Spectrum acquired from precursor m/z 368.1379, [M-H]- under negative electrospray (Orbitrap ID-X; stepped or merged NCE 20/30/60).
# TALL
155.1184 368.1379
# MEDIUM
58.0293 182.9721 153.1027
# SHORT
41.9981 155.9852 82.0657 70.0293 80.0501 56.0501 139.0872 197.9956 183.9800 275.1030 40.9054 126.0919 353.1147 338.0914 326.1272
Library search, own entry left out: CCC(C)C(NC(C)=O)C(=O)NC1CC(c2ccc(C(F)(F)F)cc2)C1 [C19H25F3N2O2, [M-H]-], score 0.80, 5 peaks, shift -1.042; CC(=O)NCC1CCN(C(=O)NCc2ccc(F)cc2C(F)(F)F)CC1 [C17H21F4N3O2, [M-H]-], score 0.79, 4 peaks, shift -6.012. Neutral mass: 369.1455. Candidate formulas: C19H15N9 (+0.4 ppm), C17H24ClN3O4 (-1.0 ppm), C13H22F3N5O2S (+1.5 ppm), C18H25ClFN3S (+2.7 ppm); 36 CHNOPSFCl formulas within 5 ppm. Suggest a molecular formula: C17H24ClN3O4. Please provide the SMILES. COc1cc(NC(=O)N2CCCC(CNC(C)=O)C2)c(OC)cc1Cl.
